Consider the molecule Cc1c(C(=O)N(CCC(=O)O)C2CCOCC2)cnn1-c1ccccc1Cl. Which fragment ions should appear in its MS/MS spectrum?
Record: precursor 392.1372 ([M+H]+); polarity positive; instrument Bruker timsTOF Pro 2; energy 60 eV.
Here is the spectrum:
MAJOR [above 30% of base peak]: m/z 219.0332 [C11H8ClN2O+]
MODERATE [5-30%]: m/z 152.0273, 155.0614, 184.0645, 156.0689 [C10H8N2+], 150.0115, 164.0271, 191.0376 [C10H8ClN2+], 167.0381, 128.0505, 111.0004 [C6H4Cl+]
MINOR [below 5%]: m/z 179.0142, 129.0541 [C6H9O3+], 192.0220, 193.0191, 183.0573
CCS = 191.9
